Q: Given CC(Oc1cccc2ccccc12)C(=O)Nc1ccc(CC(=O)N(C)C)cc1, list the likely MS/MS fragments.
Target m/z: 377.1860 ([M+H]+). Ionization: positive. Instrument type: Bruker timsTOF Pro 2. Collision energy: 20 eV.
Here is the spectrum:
**intense, above 30% of base peak** 179.1186; 377.1862
**moderate, 5-30%** 87.0680; 160.0765; 162.0917; 171.0810; 199.0759; 205.1337; 233.1290
**faint, below 5%** 106.0652; 304.1327
CCS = 205.1
